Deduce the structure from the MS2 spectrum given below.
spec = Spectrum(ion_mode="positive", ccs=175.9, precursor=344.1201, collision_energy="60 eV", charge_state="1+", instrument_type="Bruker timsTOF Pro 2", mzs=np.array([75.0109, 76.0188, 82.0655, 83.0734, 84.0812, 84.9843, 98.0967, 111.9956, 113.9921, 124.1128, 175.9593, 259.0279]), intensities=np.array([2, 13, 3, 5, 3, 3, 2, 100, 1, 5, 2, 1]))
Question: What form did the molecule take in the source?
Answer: [M+H]+
Question: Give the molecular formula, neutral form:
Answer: C15H22ClN3O2S
Question: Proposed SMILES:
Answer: O=S(=O)(c1cncc(Cl)c1)N1CCCC(N2CCCCC2)C1
